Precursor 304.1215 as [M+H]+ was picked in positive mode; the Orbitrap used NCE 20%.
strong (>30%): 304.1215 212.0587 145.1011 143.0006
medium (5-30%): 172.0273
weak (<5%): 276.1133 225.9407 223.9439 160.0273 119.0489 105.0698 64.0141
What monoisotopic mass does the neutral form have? 303.1138. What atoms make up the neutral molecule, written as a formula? C16H18ClN3O. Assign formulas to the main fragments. 212.0587 C9H11ClN3O+, 172.0273 C6H7ClN3O+, 145.1011 C11H13+, 143.0006 C5H4ClN2O+. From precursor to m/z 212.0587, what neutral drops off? C7H8. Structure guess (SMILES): c1(Cl)cnn(C)c1C(=O)N1CCCC1c1ccccc1C. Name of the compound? 4-CHLORO-1-METHYL-5-[2-(2-METHYLPHENYL)PYRROLIDINE-1-CARBONYL]-1H-PYRAZOLE.
